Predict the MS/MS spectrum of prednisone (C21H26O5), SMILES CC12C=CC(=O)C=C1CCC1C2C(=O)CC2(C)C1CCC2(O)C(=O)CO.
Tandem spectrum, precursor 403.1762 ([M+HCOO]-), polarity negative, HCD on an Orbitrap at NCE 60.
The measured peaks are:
44.998	201
121.065	162	C8H9O-
122.037	243	C7H6O2-
123.045	999	C7H7O2-
125.060	235	C7H9O2-
135.081	184	C9H11O-
136.052	441	C8H8O2-
137.060	553	C8H9O2-
145.065	164	C10H9O-
149.060	974	C9H9O2-
151.076	262	C9H11O2-
162.068	169	C10H10O2-
163.076	188	C10H11O2-
177.091	145	C11H13O2-
285.149	311	C18H21O3-
327.160	125	C20H23O4-
